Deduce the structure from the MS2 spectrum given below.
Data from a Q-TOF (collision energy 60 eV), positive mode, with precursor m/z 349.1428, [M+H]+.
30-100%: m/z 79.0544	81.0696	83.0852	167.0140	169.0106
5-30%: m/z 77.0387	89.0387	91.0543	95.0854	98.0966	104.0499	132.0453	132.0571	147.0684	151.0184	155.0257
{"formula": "C17H21ClN4O2", "groups": "amide; methoxy; benzene ring; aryl chloride", "smiles": "COc1cc(-c2cn(CC(=O)NC3CCCCC3)nn2)ccc1Cl"}
